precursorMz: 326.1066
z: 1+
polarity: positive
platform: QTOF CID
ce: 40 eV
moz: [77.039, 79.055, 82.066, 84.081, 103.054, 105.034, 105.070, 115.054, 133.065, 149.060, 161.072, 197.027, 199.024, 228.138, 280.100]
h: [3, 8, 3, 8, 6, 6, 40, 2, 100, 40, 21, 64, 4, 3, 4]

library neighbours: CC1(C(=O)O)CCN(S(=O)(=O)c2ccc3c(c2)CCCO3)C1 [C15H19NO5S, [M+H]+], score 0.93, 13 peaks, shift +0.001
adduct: [M+H]+
neutral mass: 325.0984
candidate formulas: C17H21Cl2NO (-2.1 ppm), C15H19NO5S (+2.9 ppm), C11H18F2N3O4P (-3.0 ppm); 55 CHNOPSFCl formulas within 10 ppm
formula: C15H19NO5S
smiles: O=C(O)C1CCCN(S(=O)(=O)c2ccc3c(c2)CCCO3)C1
